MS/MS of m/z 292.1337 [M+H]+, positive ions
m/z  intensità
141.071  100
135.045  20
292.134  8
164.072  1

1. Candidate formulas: C12H17N7S (-0.7 ppm), C19H17NO2 (+1.7 ppm), C12H14FN7O (+7.0 ppm), C8H19F2N3O6 (+7.7 ppm), C12H22NO5P (+9.8 ppm); 24 CHNOPSFCl formulas within 10 ppm
2. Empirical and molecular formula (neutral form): C19H17NO2
3. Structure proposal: c1c(CNC(=O)c2ccc(C)c(O)c2)ccc2ccccc12
4. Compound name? 3-hydroxy-4-methyl-N-[(naphthalen-2-yl)methyl]benzamide
5. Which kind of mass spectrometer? Bruker timsTOF Pro 2
6. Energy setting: 20 eV
7. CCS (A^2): 174.9
